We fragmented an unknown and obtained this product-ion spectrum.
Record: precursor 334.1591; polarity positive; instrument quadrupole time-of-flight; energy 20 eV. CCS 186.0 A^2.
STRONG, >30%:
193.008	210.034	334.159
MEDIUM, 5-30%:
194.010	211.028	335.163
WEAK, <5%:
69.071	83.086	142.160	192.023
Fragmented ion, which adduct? [M+H]+. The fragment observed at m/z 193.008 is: C8H5N2O2S+. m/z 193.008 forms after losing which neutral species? C9H19N. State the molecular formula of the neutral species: C17H23N3O2S. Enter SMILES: CSc1[nH]c(=O)c(C(=O)NCC2(CC(C)C)CCC2)cc1C#N.
